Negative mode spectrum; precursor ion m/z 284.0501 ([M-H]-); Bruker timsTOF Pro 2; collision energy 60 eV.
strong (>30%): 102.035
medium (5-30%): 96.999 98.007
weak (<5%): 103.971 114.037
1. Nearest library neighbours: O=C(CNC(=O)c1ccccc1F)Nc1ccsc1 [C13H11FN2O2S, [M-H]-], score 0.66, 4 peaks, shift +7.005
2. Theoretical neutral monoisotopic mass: 285.0572
3. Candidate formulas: C14H11N3O2S (+0.6 ppm), C12H13FNO4P (+2.6 ppm), C7H14ClFN5O2P (+5.6 ppm), C6H7F4N7O2 (-8.3 ppm); 41 CHNOPSFCl formulas within 10 ppm
4. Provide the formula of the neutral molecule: C14H11N3O2S
5. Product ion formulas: 114.037 C5H8NS-, 102.035 C7H4N-, 98.007 C4H4NS-, 96.999 C4H3NS-
6. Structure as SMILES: N#Cc1ccc(C(=O)NCC(=O)Nc2ccsc2)cc1
